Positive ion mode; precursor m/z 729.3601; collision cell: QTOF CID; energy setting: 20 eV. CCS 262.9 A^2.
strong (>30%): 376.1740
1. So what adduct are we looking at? [2M+Na]+
2. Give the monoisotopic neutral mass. 353.1852
3. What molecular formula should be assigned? C19H23N5O2
